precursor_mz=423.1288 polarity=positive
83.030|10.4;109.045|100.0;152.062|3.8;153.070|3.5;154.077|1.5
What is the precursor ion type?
[M+H]+
Formulas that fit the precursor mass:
C22H19FN4O2S (+0.6 ppm), C15H29Cl2FN2O4S (+1.4 ppm), C12H23N8O5PS (-8.2 ppm), C18H23N4O4PS (+8.9 ppm); 229 CHNOPSFCl formulas within 10 ppm
Chemical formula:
C22H19FN4O2S
MS2 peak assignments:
153.070 C12H9+; 109.045 C7H6F+
Structure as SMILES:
c1(-c2ccccc2)cccc(S(=O)(=O)Nc2nnn(Cc3cccc(F)c3)c2C)c1
Instrument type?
Bruker timsTOF Pro 2
Energy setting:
60 eV
Collision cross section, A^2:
199.8
